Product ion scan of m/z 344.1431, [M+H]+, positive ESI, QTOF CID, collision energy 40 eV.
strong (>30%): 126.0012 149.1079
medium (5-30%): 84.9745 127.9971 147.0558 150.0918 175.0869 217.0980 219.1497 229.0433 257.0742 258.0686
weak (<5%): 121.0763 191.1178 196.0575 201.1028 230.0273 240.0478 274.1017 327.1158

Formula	C18H21N3O2S
Smiles	Cc1nscc1C(=O)N1CCCc2c(NC(=O)C(C)C)cccc21
